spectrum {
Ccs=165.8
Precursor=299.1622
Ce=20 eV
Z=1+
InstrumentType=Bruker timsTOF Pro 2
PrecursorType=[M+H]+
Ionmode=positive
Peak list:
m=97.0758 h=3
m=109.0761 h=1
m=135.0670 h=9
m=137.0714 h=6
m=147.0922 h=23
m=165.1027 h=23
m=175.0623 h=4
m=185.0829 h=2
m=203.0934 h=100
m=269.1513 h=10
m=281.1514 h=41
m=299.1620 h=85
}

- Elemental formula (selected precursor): C15H19N6O+
- Candidate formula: C15H18N6O
- Which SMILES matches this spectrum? Cc1cc(C#N)nc(NC2CCOC2c2cn(C)nc2C)n1
- So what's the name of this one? 2-{[(2R,3S)-2-(1,3-dimethyl-1H-pyrazol-4-yl)oxolan-3-yl]amino}-6-methylpyrimidine-4-carbonitrile
